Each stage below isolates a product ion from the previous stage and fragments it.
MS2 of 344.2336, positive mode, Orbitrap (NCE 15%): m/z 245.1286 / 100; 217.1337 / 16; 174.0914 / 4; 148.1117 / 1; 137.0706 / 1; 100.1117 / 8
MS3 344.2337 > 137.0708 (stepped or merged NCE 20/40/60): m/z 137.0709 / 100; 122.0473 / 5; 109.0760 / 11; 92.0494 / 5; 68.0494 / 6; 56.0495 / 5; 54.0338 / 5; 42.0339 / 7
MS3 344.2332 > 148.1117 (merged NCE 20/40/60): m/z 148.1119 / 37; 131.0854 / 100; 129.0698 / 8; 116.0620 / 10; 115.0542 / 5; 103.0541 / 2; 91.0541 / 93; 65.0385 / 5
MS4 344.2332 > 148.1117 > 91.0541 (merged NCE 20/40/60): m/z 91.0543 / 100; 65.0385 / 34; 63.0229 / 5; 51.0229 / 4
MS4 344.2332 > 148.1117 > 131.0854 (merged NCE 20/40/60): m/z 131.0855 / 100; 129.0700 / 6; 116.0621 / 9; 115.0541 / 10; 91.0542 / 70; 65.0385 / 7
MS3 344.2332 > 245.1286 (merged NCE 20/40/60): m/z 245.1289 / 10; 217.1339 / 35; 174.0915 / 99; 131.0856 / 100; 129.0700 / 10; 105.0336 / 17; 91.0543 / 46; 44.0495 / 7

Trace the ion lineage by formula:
C20H30N3O2+ -(C13H21NO)-> C7H9N2O+
C20H30N3O2+ -(C10H16N2O2)-> C10H14N+ -(C3H7N)-> C7H7+
C20H30N3O2+ -(C10H16N2O2)-> C10H14N+ -(H3N)-> C10H11+
C20H30N3O2+ -(C6H13N)-> C14H17N2O2+
Precursor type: [M+H]+. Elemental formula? C20H29N3O2. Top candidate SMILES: CC(NC(=O)N1CCCC1c1ccccc1)C(=O)N1CCCCC1C.
